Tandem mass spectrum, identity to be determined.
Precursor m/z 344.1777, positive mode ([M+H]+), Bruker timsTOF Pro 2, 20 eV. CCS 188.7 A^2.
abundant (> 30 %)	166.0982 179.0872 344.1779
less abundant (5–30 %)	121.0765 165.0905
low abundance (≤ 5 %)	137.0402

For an [M+H]+ ion, the uncharged species has mass 344.1777 - 1.0073 = 343.1704 Da.
Elemental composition C19H22FN3O2 (+2.4 ppm, RDBE 10), picked from 44 formulas within 10 ppm.
Fragments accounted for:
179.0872 C11H12FO+, loss of C8H11N3O
121.0765 C7H9N2+, loss of C12H14FNO2
Best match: c1cc(F)cc2c1C(NC(=O)N(C)Cc1ccncc1)CC(C)(C)O2 [C19H22FN3O2]
